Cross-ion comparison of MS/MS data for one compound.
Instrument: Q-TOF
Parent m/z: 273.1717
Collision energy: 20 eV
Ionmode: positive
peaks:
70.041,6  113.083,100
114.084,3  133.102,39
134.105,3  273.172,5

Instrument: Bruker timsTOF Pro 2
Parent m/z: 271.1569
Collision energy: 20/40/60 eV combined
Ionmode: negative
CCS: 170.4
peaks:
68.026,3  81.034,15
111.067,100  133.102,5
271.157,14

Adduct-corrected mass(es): 272.1644 from 273.1717 as [M+H]+; 272.1642 from 271.1569 as [M-H]-.
- State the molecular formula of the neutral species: C15H20N4O
- Write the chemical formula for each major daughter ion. from the [M+H]+ precursor, 133.102 C10H13+; 113.083 C4H9N4+; 70.041 C2H4N3+
- SMILES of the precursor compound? Cc1cc(C)c(CC(=O)N(C)Cc2nnc[nH]2)c(C)c1
